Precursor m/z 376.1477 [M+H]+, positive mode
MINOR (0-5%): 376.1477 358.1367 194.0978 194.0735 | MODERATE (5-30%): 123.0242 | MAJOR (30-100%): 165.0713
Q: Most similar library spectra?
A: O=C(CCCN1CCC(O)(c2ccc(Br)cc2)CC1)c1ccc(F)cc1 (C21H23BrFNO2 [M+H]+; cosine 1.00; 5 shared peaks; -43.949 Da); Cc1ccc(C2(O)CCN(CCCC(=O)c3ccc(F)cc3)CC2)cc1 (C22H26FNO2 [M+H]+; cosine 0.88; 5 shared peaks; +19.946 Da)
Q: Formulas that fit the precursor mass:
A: C16H20F3N3O4 (-0.4 ppm), C21H23ClFNO2 (+0.8 ppm), C15H18FN9S (+3.8 ppm), C19H19F6N (-4.7 ppm); 51 CHNOPSFCl formulas within 5 ppm
Q: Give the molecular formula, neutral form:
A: C21H23ClFNO2
Q: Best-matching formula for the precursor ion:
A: C21H24ClFNO2+
Q: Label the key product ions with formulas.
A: 358.1367 C21H22ClFNO+; 165.0713 C10H10FO+; 123.0242 C7H4FO+
Q: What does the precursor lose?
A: H2O (water) to 358.1367
Q: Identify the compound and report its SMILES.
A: C1(O)(c2ccc(Cl)cc2)CCN(CCCC(=O)c2ccc(F)cc2)CC1
Q: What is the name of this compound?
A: haloperidol
Q: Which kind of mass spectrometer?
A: Orbitrap ID-X
Q: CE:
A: NCE 30%
